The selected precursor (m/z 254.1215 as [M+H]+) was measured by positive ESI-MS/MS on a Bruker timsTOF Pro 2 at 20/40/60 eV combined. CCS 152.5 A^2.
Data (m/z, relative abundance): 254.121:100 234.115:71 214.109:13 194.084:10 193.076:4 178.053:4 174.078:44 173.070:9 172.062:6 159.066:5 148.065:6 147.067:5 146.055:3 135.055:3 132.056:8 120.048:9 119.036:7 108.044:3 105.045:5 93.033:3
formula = C11H13F2N5
smiles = C1(n2cnc3c(NCC(C)(F)F)ncnc32)CC1
